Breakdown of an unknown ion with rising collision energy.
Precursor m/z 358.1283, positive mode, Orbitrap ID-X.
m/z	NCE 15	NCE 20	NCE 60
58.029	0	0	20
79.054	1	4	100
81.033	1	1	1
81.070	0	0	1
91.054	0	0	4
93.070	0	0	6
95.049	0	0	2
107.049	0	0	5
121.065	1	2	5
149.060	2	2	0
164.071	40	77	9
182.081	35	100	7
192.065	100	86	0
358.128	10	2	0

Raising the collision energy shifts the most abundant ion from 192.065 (C10H10NO3+) to 79.054 (C6H7+).
1. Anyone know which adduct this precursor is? [M+H]+
2. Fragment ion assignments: 192.065 C10H10NO3+, 182.081 C9H12NO3+, 164.071 C9H10NO2+, 79.054 C6H7+, 58.029 C2H4NO+
3. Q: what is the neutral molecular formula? C19H19NO6
4. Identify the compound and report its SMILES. COc1ccc(C(=O)COC(=O)CN2C(=O)C3CC=CCC3C2=O)cc1
5. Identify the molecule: 2-(4-methoxyphenyl)-2-oxoethyl (1,3-dioxo-1,3,3a,4,7,7a-hexahydro-2H-isoindol-2-yl)acetate
